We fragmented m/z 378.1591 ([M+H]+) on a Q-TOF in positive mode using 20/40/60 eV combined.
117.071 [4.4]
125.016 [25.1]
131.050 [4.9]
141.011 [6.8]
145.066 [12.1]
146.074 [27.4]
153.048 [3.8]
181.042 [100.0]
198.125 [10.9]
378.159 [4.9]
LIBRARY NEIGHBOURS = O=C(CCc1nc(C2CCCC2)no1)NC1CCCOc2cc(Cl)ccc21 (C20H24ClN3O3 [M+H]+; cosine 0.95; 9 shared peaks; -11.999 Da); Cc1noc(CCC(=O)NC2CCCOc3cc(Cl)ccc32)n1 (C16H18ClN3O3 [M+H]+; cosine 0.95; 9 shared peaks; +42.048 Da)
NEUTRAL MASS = 377.1506
CANDIDATE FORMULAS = C11H22F3N5O6 (-1.0 ppm), C12H23F4N5O2S (+2.6 ppm), C19H24ClN3O3 (+3.2 ppm), C11H29FN5O2PS2 (+9.0 ppm), C20H27NO2S2 (+9.3 ppm); 94 CHNOPSFCl formulas within 10 ppm
FORMULA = C19H24ClN3O3
PRECURSOR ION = C19H25ClN3O3+
FRAGMENTS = 198.125 C9H16N3O2+, 181.042 C10H10ClO+, 153.048 C9H10Cl+, 145.066 C10H9O+, 141.011 C7H6ClO+, 131.050 C9H7O+, 125.016 C7H6Cl+, 117.071 C9H9+
DIAGNOSTIC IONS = 125.016 = chlorobenzyl
SMILES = CC(C)(C)c1noc(CCC(=O)NC2CCCOc3cc(Cl)ccc32)n1
NAME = 3-(3-tert-butyl-1,2,4-oxadiazol-5-yl)-N-(8-chloro-2,3,4,5-tetrahydro-1-benzoxepin-5-yl)propanamide
